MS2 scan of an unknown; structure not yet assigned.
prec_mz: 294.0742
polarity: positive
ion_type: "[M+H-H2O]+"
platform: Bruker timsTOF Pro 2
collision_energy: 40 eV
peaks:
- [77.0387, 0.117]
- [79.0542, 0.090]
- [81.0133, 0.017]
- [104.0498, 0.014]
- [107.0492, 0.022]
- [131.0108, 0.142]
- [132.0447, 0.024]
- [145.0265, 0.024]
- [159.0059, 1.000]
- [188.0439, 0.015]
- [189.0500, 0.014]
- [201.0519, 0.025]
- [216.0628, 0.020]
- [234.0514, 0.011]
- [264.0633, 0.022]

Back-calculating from [M+H-H2O]+, 294.0742 + 17.0033 yields a neutral mass of 311.0775 Da.
Got 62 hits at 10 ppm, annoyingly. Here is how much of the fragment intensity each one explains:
C10H10FN7O4 -1.1 ppm, 100%
C15H12F3NO3 +1.8 ppm, 100%
C13H17N3O2S2 +4.1 ppm, 100%
C15H12F3NO3 and C10H10FN7O4 tie on the fragments. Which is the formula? C15H12F3NO3 (+1.8 ppm, RDBE 9).
Candidate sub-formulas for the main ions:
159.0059 C7H2F3O+, loss of C8H9NO
131.0108 C6H2F3+, loss of C9H9NO2
79.0542 C6H7+, loss of C9H4F3NO2
77.0387 C6H5+, loss of C9H6F3NO2; phenyl
These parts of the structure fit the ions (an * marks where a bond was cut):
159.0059 *C(=O)c1c(F)ccc(F)c1F
131.0108 *c1c(F)ccc(F)c1F
Verdict: 2,3,6-trifluoro-N-[3-(hydroxymethyl)-4-methoxyphenyl]benzamide, formula C15H12F3NO3, SMILES COc1ccc(NC(=O)c2c(F)ccc(F)c2F)cc1CO.
